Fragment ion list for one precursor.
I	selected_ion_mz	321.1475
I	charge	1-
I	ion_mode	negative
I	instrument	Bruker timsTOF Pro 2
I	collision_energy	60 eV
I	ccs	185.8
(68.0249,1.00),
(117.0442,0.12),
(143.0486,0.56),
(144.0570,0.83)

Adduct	[M-H]-
Formula	C17H18N6O
Smiles	Cn1ncc2c1CCCC2NC(=O)c1ccc(-n2cncn2)cc1
